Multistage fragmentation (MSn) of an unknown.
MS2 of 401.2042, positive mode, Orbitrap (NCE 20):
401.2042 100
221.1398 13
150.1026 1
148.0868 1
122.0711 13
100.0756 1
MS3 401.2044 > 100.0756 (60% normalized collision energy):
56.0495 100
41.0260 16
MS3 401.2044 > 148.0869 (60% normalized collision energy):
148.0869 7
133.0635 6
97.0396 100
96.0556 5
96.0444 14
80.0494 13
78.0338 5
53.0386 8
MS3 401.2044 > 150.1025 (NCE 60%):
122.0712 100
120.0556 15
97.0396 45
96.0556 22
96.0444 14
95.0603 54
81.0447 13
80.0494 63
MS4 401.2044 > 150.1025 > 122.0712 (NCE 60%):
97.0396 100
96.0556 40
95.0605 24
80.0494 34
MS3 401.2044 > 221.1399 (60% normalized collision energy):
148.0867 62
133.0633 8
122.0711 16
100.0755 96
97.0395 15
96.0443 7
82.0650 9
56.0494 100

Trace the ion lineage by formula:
C18H25N8O3+ -(C13H15N7O2)-> C5H10NO+
C18H25N8O3+ -(C10H15N5O3)-> C8H10N3+
C18H25N8O3+ -(C10H13N5O3)-> C8H12N3+ -(C2H4)-> C6H8N3+
C18H25N8O3+ -(C7H8N4O2)-> C11H17N4O+
Adduct	[M+H]+
Formula	C18H24N8O3
Smiles	Cn1c(=O)c2c(ncn2CC(O)CN2CCN(c3ncccn3)CC2)n(C)c1=O
